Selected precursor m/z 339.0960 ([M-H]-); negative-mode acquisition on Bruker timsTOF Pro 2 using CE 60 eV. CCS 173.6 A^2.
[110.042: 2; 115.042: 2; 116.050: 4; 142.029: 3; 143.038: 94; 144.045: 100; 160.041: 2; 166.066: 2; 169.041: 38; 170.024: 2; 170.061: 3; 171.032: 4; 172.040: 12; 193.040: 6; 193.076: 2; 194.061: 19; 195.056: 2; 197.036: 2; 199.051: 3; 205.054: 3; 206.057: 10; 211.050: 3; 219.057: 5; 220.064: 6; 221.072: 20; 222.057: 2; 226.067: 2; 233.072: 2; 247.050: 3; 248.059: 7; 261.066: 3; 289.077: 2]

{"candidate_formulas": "C14H12N8O3 (+0.1 ppm), C16H15F3N2O3 (-0.6 ppm), C11H21FN4O3S2 (-1.9 ppm); 90 CHNOPSFCl formulas within 10 ppm", "formula": "C16H15F3N2O3", "precursor_ion": "C16H14F3N2O3-", "smiles": "O=C(c1c[nH]c(=O)c2ccccc12)N1CCC(C(F)(F)F)C1CO"}
